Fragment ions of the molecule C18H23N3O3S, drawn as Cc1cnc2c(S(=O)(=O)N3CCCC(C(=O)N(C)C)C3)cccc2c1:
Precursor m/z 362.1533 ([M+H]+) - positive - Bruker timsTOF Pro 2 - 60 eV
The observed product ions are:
82.0656 <0.030> 83.0735 <0.023> 84.0813 <0.055> 89.0390 <0.031> 110.0604 <0.025> 115.0546 <1.000>
130.0657 <0.033> 140.0503 <0.063> 141.0574 <0.059> 142.0657 <0.949> 162.0378 <0.023> 174.0378 <0.041>
206.0283 <0.040>
Ion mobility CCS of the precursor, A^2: 178.8
